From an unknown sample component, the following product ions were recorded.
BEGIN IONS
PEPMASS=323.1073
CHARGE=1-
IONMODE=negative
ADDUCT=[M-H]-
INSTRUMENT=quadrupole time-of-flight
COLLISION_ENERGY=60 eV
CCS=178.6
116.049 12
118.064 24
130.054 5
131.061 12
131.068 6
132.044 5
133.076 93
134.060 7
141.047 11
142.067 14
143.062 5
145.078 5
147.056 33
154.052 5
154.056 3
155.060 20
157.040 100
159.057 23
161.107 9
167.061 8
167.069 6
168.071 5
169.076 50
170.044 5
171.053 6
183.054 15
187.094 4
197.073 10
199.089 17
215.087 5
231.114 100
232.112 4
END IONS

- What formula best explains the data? C15H20N2O4S
- Suggested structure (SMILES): COC1(C(=O)Nc2ccc(C)c(N3CCCS3(=O)=O)c2)CC1
